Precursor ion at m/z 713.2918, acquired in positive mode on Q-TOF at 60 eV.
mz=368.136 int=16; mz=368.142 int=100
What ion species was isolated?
[2M+Na]+
Calc. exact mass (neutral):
345.1511
Based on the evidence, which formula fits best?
C18H23N3O2S
